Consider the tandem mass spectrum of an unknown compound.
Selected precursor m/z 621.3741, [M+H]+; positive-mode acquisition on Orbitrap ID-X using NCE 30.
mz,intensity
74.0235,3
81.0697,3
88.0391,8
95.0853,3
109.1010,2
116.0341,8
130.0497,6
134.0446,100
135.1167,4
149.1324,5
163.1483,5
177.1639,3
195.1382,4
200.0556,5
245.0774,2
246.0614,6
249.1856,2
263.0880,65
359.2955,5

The [M+H]+ assignment implies a neutral mass of 621.3741 - 1.0073 = 620.3668 Da.
Within 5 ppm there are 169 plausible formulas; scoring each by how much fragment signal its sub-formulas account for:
C28H53ClN6O7 +0.6 ppm, 100%
C33H52N2O9 -0.7 ppm, 100%
C27H53N6O8P +0.9 ppm, 100%
Candidate C33H52N2O9 preferred (-0.7 ppm, RDBE 9); candidates such as C28H53ClN6O7 achieve the same coverage only with more heteroatom kinds.
Sub-formulas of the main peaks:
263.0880 C9H15N2O7+, loss of C24H38O2
246.0614 C9H12NO7+, loss of C24H41NO2
134.0446 C4H8NO4+, loss of C29H45NO5
116.0341 C4H6NO3+, loss of C29H47NO6
88.0391 C3H6NO2+, loss of C30H47NO7
Which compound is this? GSTO-IN-2, C33H52N2O9, SMILES CC(CCC(=O)O)C1CCC2C3CCC4CC(OC(=O)C(CC(=O)O)NC(=O)CCC(N)C(=O)O)CCC4(C)C3CCC12C.
